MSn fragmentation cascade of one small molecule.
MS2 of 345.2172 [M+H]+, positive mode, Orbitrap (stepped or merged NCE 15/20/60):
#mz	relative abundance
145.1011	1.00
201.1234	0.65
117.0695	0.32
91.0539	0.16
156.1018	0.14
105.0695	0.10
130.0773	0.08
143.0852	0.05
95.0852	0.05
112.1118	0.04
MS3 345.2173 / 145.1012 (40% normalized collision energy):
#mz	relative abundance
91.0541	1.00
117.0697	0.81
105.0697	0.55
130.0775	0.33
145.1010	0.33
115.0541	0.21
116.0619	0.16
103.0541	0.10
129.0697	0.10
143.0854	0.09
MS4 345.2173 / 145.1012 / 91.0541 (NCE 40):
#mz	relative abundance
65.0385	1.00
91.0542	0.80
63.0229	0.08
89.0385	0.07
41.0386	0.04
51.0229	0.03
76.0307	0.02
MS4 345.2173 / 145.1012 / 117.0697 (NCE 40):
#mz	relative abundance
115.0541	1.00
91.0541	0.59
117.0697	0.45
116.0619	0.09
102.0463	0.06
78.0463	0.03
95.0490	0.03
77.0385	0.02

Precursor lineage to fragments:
C20H29N2O3+, minus C9H16N2O3 gives C11H13+, minus C4H6 gives C7H7+
C20H29N2O3+, minus C9H16N2O3 gives C11H13+, minus C2H4 gives C9H9+
{"formula": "C20H28N2O3", "smiles": "CC1CC(CO)CN(C(=O)C(=O)NC2CC(C)(C)c3ccccc32)C1"}
